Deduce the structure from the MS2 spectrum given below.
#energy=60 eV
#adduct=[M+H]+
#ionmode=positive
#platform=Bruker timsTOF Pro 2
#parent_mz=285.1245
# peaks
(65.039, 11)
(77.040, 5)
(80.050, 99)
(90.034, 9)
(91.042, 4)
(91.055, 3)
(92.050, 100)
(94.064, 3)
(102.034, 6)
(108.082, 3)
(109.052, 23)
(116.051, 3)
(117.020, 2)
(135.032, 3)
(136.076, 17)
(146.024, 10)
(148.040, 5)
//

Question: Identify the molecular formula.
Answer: C16H16N2O3
Question: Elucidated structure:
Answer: COc1cc(C#N)ccc1OCCn1cccc(C)c1=O
